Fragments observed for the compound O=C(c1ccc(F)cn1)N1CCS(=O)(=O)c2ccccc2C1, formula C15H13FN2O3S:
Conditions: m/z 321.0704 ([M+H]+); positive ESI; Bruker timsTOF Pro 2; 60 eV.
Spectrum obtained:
         M/Z    intensity   Annotation
--------------------------------------
     124.020           34     C6H3FNO+
     123.036          221     C6H4FN2+
      96.025          999      C5H3FN+
      76.019          126
      75.011           22
Collision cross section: 165.4
